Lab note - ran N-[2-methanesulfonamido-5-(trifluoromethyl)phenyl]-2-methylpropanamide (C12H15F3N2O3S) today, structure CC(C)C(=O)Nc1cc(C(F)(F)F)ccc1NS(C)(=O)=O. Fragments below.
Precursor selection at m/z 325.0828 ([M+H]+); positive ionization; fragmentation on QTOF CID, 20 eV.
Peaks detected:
Mz = [71.0497, 176.0566, 203.0423, 246.1019, 255.0410, 325.0844];
rel_int = [35, 79, 5, 3, 100, 3];
annotation = ["C4H7O+", "", "C8H6F3N2O+", "", "C8H10F3N2O2S+", "C12H16F3N2O3S+"]
